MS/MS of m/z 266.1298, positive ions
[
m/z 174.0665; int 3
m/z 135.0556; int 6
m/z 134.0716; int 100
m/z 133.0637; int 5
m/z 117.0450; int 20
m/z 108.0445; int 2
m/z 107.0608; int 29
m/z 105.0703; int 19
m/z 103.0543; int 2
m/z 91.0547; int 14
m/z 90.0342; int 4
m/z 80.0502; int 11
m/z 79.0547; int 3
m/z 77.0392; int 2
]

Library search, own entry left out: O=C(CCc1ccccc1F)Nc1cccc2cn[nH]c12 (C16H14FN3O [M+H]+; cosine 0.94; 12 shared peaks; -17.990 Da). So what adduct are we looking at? [M+H]+. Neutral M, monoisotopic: 265.1215. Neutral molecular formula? C16H15N3O. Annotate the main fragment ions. 134.0716 C7H8N3+; 117.0450 C7H5N2+; 105.0703 C8H9+. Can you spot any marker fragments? 91.0547 = benzyl/tropylium, 77.0392 = phenyl. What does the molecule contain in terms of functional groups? amide, benzene ring, pyrazole. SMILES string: C(CC(=O)Nc1cccc2cn[nH]c12)c1ccccc1. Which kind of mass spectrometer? Bruker timsTOF Pro 2. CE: 40 eV. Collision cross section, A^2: 168.8.
